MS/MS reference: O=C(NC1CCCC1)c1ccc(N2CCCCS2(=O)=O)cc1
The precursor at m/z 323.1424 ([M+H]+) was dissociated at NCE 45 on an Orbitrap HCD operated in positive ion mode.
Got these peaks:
69.0697 (102) [C5H9+] 106.0650 (657) [C7H8N+] 148.1119 (599) [C10H14N+] 149.0708 (211) [C8H9N2O+] 191.1178 (145) [C11H15N2O+] 238.0532 (999) [C11H12NO3S+] 255.0798 (888) [C11H15N2O3S+] 323.1423 (111) [C16H23N2O3S+]
